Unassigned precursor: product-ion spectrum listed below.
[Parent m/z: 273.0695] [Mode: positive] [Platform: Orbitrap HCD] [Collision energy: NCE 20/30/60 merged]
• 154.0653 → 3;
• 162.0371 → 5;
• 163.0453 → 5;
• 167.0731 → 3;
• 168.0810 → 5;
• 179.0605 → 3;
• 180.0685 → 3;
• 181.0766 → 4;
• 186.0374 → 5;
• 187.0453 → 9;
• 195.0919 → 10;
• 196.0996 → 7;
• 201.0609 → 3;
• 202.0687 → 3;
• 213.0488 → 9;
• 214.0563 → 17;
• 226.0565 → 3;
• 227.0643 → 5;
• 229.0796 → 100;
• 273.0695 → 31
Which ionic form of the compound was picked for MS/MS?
[M+H]+
Proposed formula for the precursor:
C14H13N2O2S+
Which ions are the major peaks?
229.0796 C13H13N2S+; 214.0563 C12H10N2S+; 213.0488 C12H9N2S+; 163.0453 C9H9NS+; 162.0371 C9H8NS+
Suggest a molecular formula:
C14H12N2O2S
Can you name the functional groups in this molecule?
carboxylic acid, pyridine, thiophene
Inferred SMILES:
Cc1cc(C)c2c(-n3cccc3)c(C(=O)O)sc2n1
